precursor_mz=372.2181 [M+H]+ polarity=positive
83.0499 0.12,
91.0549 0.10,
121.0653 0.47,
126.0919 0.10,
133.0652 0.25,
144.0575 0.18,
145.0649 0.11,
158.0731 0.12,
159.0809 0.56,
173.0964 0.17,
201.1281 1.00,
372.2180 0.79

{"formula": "C22H29NO4", "precursor_ion": "C22H30NO4+", "fragments": "201.1281 C14H17O+; 173.0964 C12H13O+; 159.0809 C11H11O+; 158.0731 C11H10O+; 144.0575 C10H8O+; 133.0652 C9H9O+; 121.0653 C8H9O+; 83.0499 C5H7O+", "smiles": "C12(CCOC1)CN(C(=O)C1(c3ccc(OC)cc3)CC3(CCC3)C1)CCO2", "instrument": "Bruker timsTOF Pro 2", "collision_energy": "20/40/60 eV combined", "ccs": "189.2"}
